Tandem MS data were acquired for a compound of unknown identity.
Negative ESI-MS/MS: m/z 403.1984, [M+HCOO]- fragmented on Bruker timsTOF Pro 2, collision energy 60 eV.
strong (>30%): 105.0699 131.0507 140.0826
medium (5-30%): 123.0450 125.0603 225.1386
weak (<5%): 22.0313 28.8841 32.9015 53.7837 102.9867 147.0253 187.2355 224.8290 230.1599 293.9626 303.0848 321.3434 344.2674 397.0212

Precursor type [M+HCOO]-; M(neutral) = 403.1984 - 44.9982 = 358.2002 Da.
Elemental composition C19H26N4O3 (-0.8 ppm, RDBE 9), picked from 47 formulas within 10 ppm.
Can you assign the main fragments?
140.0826 C6H10N3O-, loss of C14H17NO4
131.0507 C9H7O-, loss of C11H20N4O4
125.0603 C7H9O2-, loss of C13H18N4O3
123.0450 C7H7O2-, loss of C13H20N4O3
105.0699 C8H9-, loss of C12H18N4O5
Final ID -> Cc1cccc(CC(=O)NCC2CC(c3nn(C)c(=O)n3C)CC2O)c1 | C19H26N4O3
